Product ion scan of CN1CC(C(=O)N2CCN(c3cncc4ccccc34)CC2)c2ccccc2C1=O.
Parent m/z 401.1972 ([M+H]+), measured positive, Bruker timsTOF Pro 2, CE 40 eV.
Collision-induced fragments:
mz,intensity,formula
89.040,3,C7H5+
117.034,3,C8H5O+
119.050,14,C8H7O+
145.029,27,C9H5O2+
160.077,4,C10H10NO+
188.072,8,C11H10NO2+
211.111,5,
212.119,10,C13H14N3+
214.135,4,C13H16N3+
330.161,13,C21H20N3O+
358.156,100,C22H20N3O2+
